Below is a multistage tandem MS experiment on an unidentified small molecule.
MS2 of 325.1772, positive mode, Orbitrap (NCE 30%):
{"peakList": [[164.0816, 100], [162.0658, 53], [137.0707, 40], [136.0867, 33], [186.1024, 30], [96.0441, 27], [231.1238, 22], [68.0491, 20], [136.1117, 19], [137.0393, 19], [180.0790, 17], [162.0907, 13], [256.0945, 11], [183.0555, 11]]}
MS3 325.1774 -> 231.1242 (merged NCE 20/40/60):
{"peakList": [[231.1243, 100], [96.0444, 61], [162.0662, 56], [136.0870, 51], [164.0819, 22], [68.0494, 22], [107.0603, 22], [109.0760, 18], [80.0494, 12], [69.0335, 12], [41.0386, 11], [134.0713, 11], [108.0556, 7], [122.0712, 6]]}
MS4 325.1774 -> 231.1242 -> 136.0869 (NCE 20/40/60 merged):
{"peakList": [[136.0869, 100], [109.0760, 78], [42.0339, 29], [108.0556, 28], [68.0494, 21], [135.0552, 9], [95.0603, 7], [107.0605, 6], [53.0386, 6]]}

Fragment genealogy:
C17H21N6O+ -(C5H6N2)-> C12H15N4O+
- Which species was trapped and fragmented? [M+H]+
- Formula: C17H20N6O
- In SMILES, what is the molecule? Cc1c(C(=O)N2CC3C4C=CC(C4)C3C2)nnn1-c1cnn(C)c1
